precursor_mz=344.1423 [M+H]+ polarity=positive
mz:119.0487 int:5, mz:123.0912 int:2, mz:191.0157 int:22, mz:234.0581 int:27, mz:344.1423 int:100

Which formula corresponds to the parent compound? C18H21N3O2S
Report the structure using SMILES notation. CCn1cc(CN(C)S(=O)(=O)c2ccc3ccccc3c2)c(C)n1
MS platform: Orbitrap ID-X
Which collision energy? 20% (normalized)
